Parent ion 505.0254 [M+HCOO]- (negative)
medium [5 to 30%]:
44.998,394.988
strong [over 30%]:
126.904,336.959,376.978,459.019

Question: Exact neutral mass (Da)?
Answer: 460.0284
Question: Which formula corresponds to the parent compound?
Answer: C20H17IN2O3
Question: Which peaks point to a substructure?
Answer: 126.904 = iodide
Question: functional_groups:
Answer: lactam; methoxy; aniline nitrogen; benzene ring; furan
Question: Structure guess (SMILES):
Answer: COc1ccc(N2C(=O)c3cc(I)ccc3NC2c2ccc(C)o2)cc1
Question: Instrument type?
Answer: Orbitrap ID-X
Question: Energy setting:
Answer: 20% (normalized)
